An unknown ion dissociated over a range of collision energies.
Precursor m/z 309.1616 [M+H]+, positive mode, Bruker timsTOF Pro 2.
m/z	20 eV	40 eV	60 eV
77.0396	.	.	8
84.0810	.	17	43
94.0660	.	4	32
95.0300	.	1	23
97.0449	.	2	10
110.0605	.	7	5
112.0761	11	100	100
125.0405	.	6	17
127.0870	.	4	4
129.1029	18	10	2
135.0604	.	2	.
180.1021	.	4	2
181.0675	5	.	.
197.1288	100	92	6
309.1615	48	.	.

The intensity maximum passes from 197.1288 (C10H17N2O2+) at low energy to 112.0761 (C6H10NO+) at high energy.
1. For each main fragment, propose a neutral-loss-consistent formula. 197.1288 C10H17N2O2+; 129.1029 C6H13N2O+; 125.0405 C7H6FO+; 112.0761 C6H10NO+; 95.0300 C6H4F+; 84.0810 C5H10N+
2. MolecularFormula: C16H21FN2O3
3. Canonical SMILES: NC(=O)C1CCN(C(=O)CCCOc2ccc(F)cc2)CC1
